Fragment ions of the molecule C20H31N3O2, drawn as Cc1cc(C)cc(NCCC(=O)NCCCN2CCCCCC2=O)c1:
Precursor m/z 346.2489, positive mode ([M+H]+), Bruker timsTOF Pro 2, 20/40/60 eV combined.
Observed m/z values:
<moz>98.097 100.076 105.070 126.092 134.097 153.139 154.123 171.149 213.160 346.250</moz>
<abundance>26 10 8 25 75 15 100 8 51 83</abundance>
Collision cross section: 187.8
